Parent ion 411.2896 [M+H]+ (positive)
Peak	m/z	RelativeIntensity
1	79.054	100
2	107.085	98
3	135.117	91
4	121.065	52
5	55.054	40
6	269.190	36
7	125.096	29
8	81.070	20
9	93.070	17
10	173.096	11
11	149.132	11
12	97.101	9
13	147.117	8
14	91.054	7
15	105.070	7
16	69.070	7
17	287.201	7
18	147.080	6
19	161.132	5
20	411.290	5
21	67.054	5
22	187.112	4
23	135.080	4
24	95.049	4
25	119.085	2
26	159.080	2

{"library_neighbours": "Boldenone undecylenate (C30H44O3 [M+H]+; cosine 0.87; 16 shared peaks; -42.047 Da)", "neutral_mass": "410.2821", "formula": "C27H38O3", "precursor_ion": "C27H39O3+", "smiles": "CC12C=CC(=O)C=C1CCC1C2CCC2(C)C(OC(=O)CCC3CCCC3)CCC12", "name": "Boldenone Cypionate", "instrument": "Orbitrap ID-X", "collision_energy": "NCE 20/30/60 merged"}
